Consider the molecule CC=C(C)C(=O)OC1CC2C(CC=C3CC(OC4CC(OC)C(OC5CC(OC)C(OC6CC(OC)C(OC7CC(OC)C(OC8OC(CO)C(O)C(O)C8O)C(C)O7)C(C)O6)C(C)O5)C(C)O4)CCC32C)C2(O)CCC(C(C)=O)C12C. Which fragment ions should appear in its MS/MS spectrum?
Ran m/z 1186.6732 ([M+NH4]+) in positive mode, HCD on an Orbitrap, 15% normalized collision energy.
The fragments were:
95.0489 0.49
97.0646 0.96
113.0595 0.99
145.0859 0.79
207.1015 0.17
225.1124 1.00
239.1279 0.20
275.1132 0.49
289.1647 0.27
295.2058 0.30
313.2166 0.37
413.2692 0.21
